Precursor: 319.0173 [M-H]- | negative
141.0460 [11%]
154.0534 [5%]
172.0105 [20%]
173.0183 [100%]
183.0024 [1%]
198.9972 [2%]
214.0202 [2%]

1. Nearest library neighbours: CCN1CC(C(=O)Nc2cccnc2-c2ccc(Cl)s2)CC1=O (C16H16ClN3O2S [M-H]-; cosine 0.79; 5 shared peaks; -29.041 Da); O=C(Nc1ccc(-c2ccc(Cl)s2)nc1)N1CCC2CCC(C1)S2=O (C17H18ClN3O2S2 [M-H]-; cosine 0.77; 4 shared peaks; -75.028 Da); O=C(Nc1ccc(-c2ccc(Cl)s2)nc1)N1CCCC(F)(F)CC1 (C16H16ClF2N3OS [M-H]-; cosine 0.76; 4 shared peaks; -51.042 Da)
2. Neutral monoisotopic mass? 320.0247
3. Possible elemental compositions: C12H9ClN6OS (-0.4 ppm), C17H11ClF2S (+2.4 ppm), C18H6F2N2S (+8.1 ppm), C12H14ClO6P (+9.1 ppm); 99 CHNOPSFCl formulas within 10 ppm
4. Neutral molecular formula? C12H9ClN6OS
5. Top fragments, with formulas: 173.0183 C9H5N2S-; 172.0105 C9H4N2S-
6. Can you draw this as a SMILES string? O=C(Cn1cnnn1)Nc1cccnc1-c1ccc(Cl)s1
7. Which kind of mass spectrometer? Bruker timsTOF Pro 2
8. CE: 40 eV
9. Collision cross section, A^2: 166.8
